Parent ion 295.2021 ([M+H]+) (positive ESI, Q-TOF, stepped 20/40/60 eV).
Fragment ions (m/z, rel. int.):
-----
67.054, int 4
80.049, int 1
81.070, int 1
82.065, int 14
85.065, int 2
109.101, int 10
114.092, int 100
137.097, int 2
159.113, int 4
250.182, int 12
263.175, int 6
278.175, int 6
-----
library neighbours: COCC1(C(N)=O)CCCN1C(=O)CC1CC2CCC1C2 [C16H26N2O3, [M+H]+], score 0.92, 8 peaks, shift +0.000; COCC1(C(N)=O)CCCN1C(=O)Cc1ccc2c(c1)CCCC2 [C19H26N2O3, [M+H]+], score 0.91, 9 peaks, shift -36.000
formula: C16H26N2O3
smiles: COCC1(C(N)=O)CCCN1C(=O)C=C1CCC(C)CC1
